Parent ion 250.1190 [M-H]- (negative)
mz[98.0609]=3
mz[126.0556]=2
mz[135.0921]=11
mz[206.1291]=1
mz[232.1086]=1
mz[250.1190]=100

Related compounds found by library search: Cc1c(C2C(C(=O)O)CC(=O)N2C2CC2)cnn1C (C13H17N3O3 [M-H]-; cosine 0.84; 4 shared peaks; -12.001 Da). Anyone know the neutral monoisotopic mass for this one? 251.1270. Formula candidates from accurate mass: C10H19F2N3S (-2.0 ppm), C12H17N3O3 (-2.8 ppm), C12H20ClF2N (+4.2 ppm); 4 CHNOPSFCl formulas within 5 ppm. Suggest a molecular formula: C12H17N3O3. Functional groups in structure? carboxylic acid, lactam, pyrazole. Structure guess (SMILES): c1(C2C(C(=O)O)CC(=O)N2CC)cnn(C)c1C. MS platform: Orbitrap ID-X, MSn scans merged into one pseudo-MS2. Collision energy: stepped or merged NCE 20/30/40/60.
